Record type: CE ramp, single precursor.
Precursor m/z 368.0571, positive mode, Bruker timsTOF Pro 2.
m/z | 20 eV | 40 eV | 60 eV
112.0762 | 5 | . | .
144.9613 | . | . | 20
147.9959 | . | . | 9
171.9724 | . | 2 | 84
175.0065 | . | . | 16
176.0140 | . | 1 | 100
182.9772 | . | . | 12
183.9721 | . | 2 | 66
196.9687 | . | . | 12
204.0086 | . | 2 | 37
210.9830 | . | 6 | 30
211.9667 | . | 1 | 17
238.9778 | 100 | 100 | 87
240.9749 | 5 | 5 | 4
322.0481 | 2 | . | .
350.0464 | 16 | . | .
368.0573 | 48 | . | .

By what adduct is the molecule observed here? [M+H]+. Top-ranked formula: C16H15Cl2N3O3. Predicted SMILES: c1c(Cl)ccc(-n2cc(C(=O)N3CCCC(C(=O)O)C3)cn2)c1Cl.
